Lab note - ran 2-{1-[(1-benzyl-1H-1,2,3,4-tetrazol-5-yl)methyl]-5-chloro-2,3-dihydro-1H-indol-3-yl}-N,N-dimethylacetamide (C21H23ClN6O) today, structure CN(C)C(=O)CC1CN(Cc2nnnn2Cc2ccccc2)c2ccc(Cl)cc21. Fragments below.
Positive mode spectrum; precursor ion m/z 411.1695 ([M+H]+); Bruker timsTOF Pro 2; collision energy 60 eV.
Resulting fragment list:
intense (above 30% of base peak): 131.073 [C9H9N+]	143.073 [C10H9N+]	164.027 [C9H7ClN+]	166.042 [C9H9ClN+]	178.042 [C10H9ClN+]
moderate (5-30%): 72.045 [C3H6NO+]	91.055 [C7H7+]	128.050 [C9H6N+]	152.027 [C8H7ClN+]	170.060 [C11H8NO+]	206.037 [C11H9ClNO+]
faint (below 5%): 115.054 [C9H7+]	117.058 [C8H7N+]	130.065 [C9H8N+]	142.065 [C10H8N+]	145.089 [C10H11N+]	171.068	177.035	180.057 [C10H11ClN+]	208.052 [C11H11ClNO+]
Collision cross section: 193.8
